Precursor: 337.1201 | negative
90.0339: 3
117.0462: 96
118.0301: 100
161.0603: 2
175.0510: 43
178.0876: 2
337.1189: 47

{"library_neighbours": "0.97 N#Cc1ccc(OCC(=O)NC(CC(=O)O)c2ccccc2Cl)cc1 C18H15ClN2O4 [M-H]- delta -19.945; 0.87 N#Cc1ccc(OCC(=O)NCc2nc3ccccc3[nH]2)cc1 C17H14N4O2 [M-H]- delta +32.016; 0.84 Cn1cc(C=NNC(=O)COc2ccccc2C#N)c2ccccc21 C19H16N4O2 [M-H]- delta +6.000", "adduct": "[M-H]-", "formula": "C19H18N2O4", "fragments": "175.0510 C9H7N2O2-, 118.0301 C7H4NO-, 90.0339 C6H4N-", "rdbe": "12", "name": "3-[2-(4-cyanophenoxy)acetamido]-3-(4-methylphenyl)propanoic acid", "smiles": "Cc1ccc(C(CC(=O)O)NC(=O)COc2ccc(C#N)cc2)cc1", "instrument": "Bruker timsTOF Pro 2", "collision_energy": "20/40/60 eV combined", "ccs": "182.7"}
